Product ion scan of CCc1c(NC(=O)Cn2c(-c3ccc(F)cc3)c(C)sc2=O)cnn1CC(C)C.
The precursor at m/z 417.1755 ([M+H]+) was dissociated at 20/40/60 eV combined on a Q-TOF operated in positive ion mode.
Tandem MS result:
123.0611:4 133.0454:7 134.0528:3 152.0098:6 162.0723:3 165.0178:2 166.0253:3 167.0333:11 168.1505:4 194.0446:100 222.0393:43 250.0342:23 417.1772:42
CCS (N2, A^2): 204.9
